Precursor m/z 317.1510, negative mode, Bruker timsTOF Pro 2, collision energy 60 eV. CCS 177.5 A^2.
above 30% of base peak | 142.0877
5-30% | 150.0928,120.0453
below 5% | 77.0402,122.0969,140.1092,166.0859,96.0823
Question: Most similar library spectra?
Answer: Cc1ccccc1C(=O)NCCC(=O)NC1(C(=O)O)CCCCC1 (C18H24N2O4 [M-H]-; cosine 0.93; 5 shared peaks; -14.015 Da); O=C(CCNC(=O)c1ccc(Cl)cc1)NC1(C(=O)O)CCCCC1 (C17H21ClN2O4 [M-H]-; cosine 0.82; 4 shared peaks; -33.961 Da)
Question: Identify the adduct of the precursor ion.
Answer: [M-H]-
Question: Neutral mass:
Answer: 318.1580
Question: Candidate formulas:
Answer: C17H22N2O4 (+1.0 ppm), C17H25ClF2O (+6.5 ppm), C16H25F2O2P (+7.1 ppm), C17H22F4O (-7.5 ppm); 33 CHNOPSFCl formulas within 10 ppm
Question: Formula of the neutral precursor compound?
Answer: C17H22N2O4
Question: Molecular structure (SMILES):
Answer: O=C(CCNC(=O)c1ccccc1)NC1(C(=O)O)CCCCC1
